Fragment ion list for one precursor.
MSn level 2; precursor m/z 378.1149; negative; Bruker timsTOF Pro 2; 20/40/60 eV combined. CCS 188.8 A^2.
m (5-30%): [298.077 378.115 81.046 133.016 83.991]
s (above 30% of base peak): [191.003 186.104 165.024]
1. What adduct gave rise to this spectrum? [M-H]-
2. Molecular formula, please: C18H17N7OS
3. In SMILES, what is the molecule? O=C(Nc1c[nH]nc1-c1nccs1)N(Cc1ccccc1)Cc1cc[nH]n1
4. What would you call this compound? 1-benzyl-1-[(1H-pyrazol-3-yl)methyl]-3-[3-(1,3-thiazol-2-yl)-1H-pyrazol-4-yl]urea
